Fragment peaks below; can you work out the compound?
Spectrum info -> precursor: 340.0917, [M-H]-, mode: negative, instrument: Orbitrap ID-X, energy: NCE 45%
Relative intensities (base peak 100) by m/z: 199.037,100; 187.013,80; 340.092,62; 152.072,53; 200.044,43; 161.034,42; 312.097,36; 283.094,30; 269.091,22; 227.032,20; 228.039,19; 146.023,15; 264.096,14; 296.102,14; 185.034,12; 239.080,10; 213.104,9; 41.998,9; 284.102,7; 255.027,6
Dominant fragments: 312.097 C14H13F3N3O2-; 283.094 C13H12F3N3O-; 187.013 C7H2F3N2O-; 161.034 C6H4F3N2-; 152.072 C8H10NO2-. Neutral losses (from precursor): CO (carbon monoxide) to 312.097. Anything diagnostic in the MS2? 41.998 = cyanate. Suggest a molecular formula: C15H14F3N3O3. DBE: 9. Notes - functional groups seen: amide, pyridine, trifluoromethyl. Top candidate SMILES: c1(C2CCOCC2)nc(C(=O)Nc2ccc(C(F)(F)F)nc2)co1.
